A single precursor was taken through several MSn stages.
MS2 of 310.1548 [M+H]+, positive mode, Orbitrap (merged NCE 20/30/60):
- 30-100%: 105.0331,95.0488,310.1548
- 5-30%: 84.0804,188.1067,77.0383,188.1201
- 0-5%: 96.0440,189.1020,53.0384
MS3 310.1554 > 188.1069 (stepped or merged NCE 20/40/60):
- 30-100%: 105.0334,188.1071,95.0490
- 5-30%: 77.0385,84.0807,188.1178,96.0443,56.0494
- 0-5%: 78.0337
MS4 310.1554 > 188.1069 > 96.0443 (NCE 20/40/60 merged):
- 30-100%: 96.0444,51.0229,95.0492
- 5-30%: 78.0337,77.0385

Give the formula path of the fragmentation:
C18H20N3O2+ -(C6H6N2O)-> C12H14NO+ -(C7H8)-> C5H6NO+
formula	C18H19N3O2
smiles	c1ccccc1C(=O)N1CCCC(NC(=O)c2ccccn2)C1
